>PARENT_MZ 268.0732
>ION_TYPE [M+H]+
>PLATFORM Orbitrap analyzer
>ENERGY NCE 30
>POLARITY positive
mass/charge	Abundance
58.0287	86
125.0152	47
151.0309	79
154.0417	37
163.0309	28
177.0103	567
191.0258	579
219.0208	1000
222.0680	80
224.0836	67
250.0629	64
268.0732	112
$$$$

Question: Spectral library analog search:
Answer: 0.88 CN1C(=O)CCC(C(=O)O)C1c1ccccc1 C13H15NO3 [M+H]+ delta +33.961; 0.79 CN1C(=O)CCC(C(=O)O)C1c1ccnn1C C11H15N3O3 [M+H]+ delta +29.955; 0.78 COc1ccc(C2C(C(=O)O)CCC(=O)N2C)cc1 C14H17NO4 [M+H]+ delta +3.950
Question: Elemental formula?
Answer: C13H14ClNO3
Question: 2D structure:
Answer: CN1C(=O)CCC(C(=O)O)C1c1cccc(Cl)c1
Question: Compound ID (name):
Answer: 2-(3-chlorophenyl)-1-methyl-6-oxopiperidine-3-carboxylic acid
